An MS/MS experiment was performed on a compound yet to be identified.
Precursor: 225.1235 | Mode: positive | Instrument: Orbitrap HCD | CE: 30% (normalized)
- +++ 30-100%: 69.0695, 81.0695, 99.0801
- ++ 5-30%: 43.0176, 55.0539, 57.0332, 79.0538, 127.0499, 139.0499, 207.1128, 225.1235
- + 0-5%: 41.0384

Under [M+H]+, neutral M equals 225.1235 - 1.0073 = 224.1162 Da.
4 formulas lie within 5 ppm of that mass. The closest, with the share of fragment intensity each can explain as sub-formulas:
C11H16N2O3 +0.6 ppm, 100%
C9H18F2N2S +1.6 ppm, 36%
C6H17ClN6O +4.4 ppm, 78%
C8H17FN2O4 -4.5 ppm, 66%
Top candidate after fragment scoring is C11H16N2O3 at +0.6 ppm with RDBE 5.
Candidate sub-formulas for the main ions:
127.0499 C5H7N2O2+, loss of C6H10O
99.0801 C6H11O+, loss of C5H6N2O2
81.0695 C6H9+, loss of C5H8N2O3
79.0538 C6H7+, loss of C5H10N2O3
69.0695 C5H9+, loss of C6H8N2O3
57.0332 C3H5O+, loss of C8H12N2O2
43.0176 C2H3O+, loss of C9H14N2O2
Product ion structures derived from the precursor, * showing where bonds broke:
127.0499 *n1ncc(C(=O)O)c1C
99.0801 *CC1CCOCC1
Identified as Cc1c(C(=O)O)cnn1CC1CCOCC1 (molecular formula C11H16N2O3).
